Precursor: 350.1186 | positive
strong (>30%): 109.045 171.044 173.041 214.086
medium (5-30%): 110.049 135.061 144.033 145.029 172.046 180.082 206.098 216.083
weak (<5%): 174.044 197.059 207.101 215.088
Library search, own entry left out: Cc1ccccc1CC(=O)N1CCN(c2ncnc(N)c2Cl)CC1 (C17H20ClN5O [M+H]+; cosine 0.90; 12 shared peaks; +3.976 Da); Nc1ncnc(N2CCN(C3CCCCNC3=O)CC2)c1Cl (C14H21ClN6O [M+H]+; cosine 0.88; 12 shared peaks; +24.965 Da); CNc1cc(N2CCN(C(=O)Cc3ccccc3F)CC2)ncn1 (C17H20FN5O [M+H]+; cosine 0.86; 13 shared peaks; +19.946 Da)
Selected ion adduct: [M+H]+
Neutral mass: 349.1106
From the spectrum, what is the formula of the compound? C16H17ClFN5O
Can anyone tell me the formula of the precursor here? C16H18ClFN5O+
Which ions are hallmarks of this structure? 109.045 = fluorobenzyl
Structure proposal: C1CN(c2ncnc(N)c2Cl)CCN1C(=O)Cc1ccccc1F
MS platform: Bruker timsTOF Pro 2
Which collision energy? 40 eV
CCS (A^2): 164.6
